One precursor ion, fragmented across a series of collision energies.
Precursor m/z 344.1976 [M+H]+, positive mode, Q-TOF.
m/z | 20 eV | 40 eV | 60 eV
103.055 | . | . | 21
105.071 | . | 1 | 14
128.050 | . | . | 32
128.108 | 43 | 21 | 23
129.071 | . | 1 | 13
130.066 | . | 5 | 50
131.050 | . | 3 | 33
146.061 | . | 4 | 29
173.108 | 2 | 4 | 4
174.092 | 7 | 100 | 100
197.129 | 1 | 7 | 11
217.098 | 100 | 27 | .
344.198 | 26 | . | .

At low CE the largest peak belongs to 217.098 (C12H13N2O2+); by high CE, 174.092 (C11H12NO+) is largest.
Question: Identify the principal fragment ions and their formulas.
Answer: 217.098 C12H13N2O2+; 197.129 C10H17N2O2+; 174.092 C11H12NO+; 146.061 C9H8NO+; 131.050 C9H7O+; 130.066 C9H8N+; 129.071 C10H9+; 128.108 C7H14NO+
Question: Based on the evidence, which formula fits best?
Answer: C19H25N3O3
Question: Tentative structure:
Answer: O=C(NCCN1CCc2ccccc2C1=O)N1CCC2(CCOC2)C1
